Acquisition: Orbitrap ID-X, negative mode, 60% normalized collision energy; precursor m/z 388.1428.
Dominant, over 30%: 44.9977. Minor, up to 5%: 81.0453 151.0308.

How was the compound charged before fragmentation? [M+HCOO]-
Calc. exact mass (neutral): 343.1445
What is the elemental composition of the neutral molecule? C17H18FN5O2
Annotate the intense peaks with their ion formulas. 151.0308 C7H4FN2O-, 81.0453 C4H5N2-
